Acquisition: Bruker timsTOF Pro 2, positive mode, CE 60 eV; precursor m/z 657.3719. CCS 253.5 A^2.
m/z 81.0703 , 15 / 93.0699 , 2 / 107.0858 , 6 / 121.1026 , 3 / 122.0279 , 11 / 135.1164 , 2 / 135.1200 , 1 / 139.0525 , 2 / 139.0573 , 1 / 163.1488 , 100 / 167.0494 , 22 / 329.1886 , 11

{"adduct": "[2M+H]+", "formula": "C16H28N2O3S", "fragments": "163.1488 C12H19+, 122.0279 C3H8NO2S+, 81.0703 C6H9+", "groups": "amide, sulfonamide", "smiles": "CC(NS(C)(=O)=O)C(=O)NC(C)C12CC3CC(CC(C3)C1)C2"}
